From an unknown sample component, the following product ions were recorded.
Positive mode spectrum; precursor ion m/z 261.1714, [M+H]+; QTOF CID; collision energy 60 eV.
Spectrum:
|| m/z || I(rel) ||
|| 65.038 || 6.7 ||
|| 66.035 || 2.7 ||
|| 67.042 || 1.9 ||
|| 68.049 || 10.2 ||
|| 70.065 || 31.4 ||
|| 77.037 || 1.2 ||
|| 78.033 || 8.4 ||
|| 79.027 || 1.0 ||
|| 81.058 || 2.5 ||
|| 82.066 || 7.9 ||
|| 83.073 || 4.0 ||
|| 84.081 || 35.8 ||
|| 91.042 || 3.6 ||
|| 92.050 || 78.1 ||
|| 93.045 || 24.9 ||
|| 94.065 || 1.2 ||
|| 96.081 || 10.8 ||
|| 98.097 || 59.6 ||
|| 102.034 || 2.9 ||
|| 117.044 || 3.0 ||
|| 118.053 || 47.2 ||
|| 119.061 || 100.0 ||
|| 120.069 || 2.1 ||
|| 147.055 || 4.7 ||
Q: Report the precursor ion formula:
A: C14H21N4O+
Q: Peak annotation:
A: 119.061 C7H7N2+; 118.053 C7H6N2+; 98.097 C6H12N+; 92.050 C6H6N+; 84.081 C5H10N+
Q: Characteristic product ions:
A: 70.065 = pyrrolinium (proline/pyrrolidine immonium)
Q: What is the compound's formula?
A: C14H20N4O
Q: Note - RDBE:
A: 7
Q: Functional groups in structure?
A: amide; tertiary amine; pyrrolidine; pyrimidine
Q: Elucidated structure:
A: CN1CCCC1CNC(=O)c1cnc(C2CC2)nc1
